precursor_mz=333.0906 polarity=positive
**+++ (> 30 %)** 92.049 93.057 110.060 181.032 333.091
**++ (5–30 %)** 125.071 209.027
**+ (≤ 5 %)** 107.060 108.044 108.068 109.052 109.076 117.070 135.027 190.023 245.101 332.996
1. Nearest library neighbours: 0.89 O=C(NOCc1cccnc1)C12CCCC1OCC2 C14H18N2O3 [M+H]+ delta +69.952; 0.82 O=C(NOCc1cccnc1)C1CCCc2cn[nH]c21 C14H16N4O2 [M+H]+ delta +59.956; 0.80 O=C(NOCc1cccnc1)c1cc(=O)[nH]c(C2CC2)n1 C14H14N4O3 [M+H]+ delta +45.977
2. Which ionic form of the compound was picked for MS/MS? [M+H]+
3. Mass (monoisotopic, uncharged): 332.0831
4. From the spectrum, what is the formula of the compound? C16H16N2O4S
5. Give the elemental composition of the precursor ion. C16H17N2O4S+
6. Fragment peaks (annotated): 181.032 C9H9O2S+, 110.060 C6H8NO+, 93.057 C6H7N+
7. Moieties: amide; sulfone; benzene ring; pyridine
8. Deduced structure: O=C(NOCc1cccnc1)C1CCS(=O)(=O)c2ccccc21
9. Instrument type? Orbitrap ID-X
10. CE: NCE 20%
